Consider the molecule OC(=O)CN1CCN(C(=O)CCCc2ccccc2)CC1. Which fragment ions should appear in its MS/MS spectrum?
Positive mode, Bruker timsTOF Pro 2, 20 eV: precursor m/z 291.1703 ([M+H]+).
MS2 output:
291.170 / 15 (C16H23N2O3+) | 248.129 / 2 (C14H18NO3+) | 147.081 / 16 (C10H11O+) | 145.098 / 100 (C6H13N2O2+) | 99.092 / 5 (C5H11N2+)
Collision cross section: 167.4
